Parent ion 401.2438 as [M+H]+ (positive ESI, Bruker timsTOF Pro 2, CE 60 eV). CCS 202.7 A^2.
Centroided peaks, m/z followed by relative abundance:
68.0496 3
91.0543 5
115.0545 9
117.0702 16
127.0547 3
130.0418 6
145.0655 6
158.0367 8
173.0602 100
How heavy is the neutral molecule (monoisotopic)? 400.2362
m/z 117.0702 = C9H9+
Anyone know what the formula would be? C23H32N2O4
RDBE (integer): 9
Structure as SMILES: CCc1oc2ccccc2c1C(=O)NC1CN(C(=O)C(C)C(CC)CC)CC1O
